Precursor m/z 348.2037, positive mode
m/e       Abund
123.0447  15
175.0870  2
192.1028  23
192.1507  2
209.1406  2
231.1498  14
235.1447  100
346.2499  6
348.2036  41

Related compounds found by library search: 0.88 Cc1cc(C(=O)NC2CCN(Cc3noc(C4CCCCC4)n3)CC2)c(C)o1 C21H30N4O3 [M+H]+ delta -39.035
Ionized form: [M+H]+
Mass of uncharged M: 347.1957
Formula: C17H25N5O3
Composition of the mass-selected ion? C17H26N5O3+
Exercise: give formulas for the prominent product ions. 235.1447 C13H19N2O2+, 192.1028 C11H14NO2+, 123.0447 C7H7O2+
Functional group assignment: amide, tertiary amine, piperidine, furan
Deduced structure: Cc1cc(C(=O)NC2CCN(Cc3nc(N(C)C)no3)CC2)c(C)o1
Instrument: Bruker timsTOF Pro 2
Which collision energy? 20 eV
CCS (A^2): 189.5
